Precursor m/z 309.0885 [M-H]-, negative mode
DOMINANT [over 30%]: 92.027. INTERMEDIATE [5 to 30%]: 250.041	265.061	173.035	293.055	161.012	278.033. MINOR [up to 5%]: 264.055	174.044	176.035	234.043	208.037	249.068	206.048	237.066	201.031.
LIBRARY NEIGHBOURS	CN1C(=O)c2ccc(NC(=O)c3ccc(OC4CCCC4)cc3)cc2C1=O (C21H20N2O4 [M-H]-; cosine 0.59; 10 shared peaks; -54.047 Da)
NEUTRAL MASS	310.0954
CANDIDATE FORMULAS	C10H20ClN4O3P (-1.2 ppm), C17H14N2O4 (+1.4 ppm), C12H17F3N2O2S (-1.6 ppm), C12H14F4N2O3 (+5.6 ppm), C12H20FO6P (-7.7 ppm); 58 CHNOPSFCl formulas within 10 ppm
FORMULA	C17H14N2O4
PRECURSOR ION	C17H13N2O4-
RDBE	12
SMILES	COc1cccc(C(=O)Nc2ccc3c(c2)C(=O)N(C)C3=O)c1
INSTRUMENT	Bruker timsTOF Pro 2
COLLISION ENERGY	60 eV
CCS	175.6
